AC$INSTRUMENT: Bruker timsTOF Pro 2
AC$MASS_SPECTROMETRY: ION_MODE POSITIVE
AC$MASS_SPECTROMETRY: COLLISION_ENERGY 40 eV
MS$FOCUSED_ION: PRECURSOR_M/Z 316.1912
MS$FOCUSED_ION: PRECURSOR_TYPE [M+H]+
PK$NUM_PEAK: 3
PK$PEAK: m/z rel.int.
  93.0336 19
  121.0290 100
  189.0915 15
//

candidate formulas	C11H27ClFN5O2 (+0.6 ppm), C10H27FN5O3P (+1.2 ppm), C19H25NO3 (+1.5 ppm), C14H25F4NO2 (+5.7 ppm); 18 CHNOPSFCl formulas within 10 ppm
formula	C19H25NO3
fragments	189.0915 C12H13O2+; 121.0290 C7H5O2+; 93.0336 C6H5O+
groups	amide, alcohol, benzene ring, pyrrolidine
smiles	O=C(c1cccc(OC2CCCC2)c1)N1CCC(O)(C2CC2)C1
name	1-[3-(cyclopentyloxy)benzoyl]-3-cyclopropylpyrrolidin-3-ol
